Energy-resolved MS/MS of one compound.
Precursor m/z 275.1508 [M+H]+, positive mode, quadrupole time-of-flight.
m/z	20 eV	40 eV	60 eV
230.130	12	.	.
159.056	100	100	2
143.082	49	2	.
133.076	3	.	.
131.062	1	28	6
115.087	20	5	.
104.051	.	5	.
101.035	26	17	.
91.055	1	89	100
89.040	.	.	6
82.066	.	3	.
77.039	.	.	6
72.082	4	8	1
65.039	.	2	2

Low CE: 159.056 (C9H7N2O+) most intense. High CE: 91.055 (C7H7+) most intense.
Note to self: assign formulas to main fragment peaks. 230.130 C13H16N3O+; 159.056 C9H7N2O+; 131.062 C8H7N2+; 115.087 C5H11N2O+; 91.055 C7H7+
What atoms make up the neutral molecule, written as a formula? C14H18N4O2
Enter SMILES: CCCN(CC(N)=O)c1nc(-c2ccc(C)cc2)no1
Annotated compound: 2-{[3-(4-methylphenyl)-1,2,4-oxadiazol-5-yl](propyl)amino}acetamide
